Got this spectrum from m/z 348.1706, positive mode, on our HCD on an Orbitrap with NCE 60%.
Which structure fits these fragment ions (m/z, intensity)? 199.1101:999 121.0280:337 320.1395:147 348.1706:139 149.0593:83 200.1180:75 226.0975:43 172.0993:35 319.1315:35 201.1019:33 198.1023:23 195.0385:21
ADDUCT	[M+H]+
FORMULA	C21H21N3O2
SMILES	CCOc1ccc(C(=O)Nc2cccc(-c3cnc4n3CCC4)c2)cc1
